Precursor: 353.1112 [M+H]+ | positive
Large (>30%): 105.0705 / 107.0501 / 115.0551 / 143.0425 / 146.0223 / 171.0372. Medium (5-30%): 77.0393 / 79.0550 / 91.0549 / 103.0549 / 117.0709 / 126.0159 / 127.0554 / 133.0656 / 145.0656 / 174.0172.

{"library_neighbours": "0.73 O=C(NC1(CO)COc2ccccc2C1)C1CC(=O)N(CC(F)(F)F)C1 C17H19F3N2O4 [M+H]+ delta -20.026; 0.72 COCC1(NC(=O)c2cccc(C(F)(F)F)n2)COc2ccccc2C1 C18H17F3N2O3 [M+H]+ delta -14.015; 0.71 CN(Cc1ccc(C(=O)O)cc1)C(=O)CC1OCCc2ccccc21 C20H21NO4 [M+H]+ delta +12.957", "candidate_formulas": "C17H15F3N2O3 (+1.3 ppm), C11H17F5N2O5 (-5.2 ppm), C25H17Cl (+5.8 ppm); 105 CHNOPSFCl formulas within 10 ppm", "formula": "C17H15F3N2O3", "fragments": "174.0172 C7H3F3NO+; 146.0223 C6H3F3N+", "smiles": "O=C(NC1(CO)COc2ccccc2C1)c1ccc(C(F)(F)F)nc1", "instrument": "Bruker timsTOF Pro 2", "collision_energy": "60 eV", "ccs": "179.2"}
